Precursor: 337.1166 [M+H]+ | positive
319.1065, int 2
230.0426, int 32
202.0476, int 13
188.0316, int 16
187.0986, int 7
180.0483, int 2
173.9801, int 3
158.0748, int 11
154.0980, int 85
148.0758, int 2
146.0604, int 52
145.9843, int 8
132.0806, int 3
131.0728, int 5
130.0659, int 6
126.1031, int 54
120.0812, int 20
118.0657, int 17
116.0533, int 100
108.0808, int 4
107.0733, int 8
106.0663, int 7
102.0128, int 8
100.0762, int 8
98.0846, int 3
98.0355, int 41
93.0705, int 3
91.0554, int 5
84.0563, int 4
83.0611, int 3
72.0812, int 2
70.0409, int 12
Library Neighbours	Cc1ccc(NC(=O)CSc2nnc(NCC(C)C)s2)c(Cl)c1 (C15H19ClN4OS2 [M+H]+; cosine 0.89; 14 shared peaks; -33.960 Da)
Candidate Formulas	C15H20N4OS2 (+4.4 ppm), C14H22ClFN2O2S (+5.6 ppm), C12H22ClN4O3P (-7.4 ppm), C14H24O5S2 (+8.4 ppm); 82 CHNOPSFCl formulas within 10 ppm
Formula	C15H20N4OS2
Smiles	Cc1ccccc1NC(=O)CSc1nnc(NCC(C)C)s1
Name	N-(2-methylphenyl)-2-({5-[(2-methylpropyl)amino]-1,3,4-thiadiazol-2-yl}sulfanyl)acetamide
Instrument	Bruker timsTOF Pro 2
Collision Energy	40 eV
Ccs	184.9
